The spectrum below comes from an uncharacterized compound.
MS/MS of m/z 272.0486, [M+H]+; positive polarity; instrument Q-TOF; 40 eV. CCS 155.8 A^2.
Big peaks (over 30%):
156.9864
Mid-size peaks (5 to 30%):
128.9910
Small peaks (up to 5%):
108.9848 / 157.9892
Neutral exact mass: 271.0411
Formula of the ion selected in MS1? C12H12ClFNO3+
Top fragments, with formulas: 156.9864 C7H3ClFO+, 128.9910 C6H3ClF+
Propose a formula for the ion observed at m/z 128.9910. C6H3ClF+
Neutral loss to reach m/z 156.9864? C5H9NO2
Top-ranked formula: C12H11ClFNO3
Q: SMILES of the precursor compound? O=C(O)C1CCN(C(=O)c2ccc(Cl)cc2F)C1
